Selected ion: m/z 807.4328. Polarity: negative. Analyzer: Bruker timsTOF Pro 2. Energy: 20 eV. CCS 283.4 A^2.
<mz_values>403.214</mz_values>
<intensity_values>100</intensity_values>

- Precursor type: [2M-H]-
- If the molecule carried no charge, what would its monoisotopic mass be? 404.2212
- Write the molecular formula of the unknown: C24H28N4O2
- DBE: 13
